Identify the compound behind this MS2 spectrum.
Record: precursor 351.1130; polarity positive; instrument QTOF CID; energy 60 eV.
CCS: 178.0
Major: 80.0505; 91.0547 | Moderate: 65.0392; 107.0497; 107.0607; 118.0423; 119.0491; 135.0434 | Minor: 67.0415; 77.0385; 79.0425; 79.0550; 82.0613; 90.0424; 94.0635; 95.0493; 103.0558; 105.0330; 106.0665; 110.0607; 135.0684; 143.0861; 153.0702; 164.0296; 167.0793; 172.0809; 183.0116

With [M+H]+ as the ion type, we get M = 351.1130 - 1.0073 = 350.1057.
Within 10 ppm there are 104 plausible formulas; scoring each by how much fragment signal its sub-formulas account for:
C10H13F3N8O3 -1.6 ppm, 99%
C13H12F2N8O2 +1.7 ppm, 99%
C15H18N4O4S +2.4 ppm, 99%
C11H17F2N6O3P -3.0 ppm, 99%
The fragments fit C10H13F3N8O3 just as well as C15H18N4O4S, but the true formula is C15H18N4O4S (+2.4 ppm, RDBE 9).
Proposed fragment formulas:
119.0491 C8H7O+, loss of C7H12N4O3S
107.0607 C6H7N2+, loss of C9H12N2O4S
91.0547 C7H7+, loss of C8H12N4O4S; benzyl/tropylium
80.0505 C5H6N+, loss of C10H13N3O4S
65.0392 C5H5+, loss of C10H14N4O4S
Putative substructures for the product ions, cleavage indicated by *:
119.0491 *c1cccc2c1OCC2
These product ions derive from COC1CN(S(=O)(=O)c2cccc3c2OCC3)CC1c1c[nH]nn1, molecular formula C15H18N4O4S.
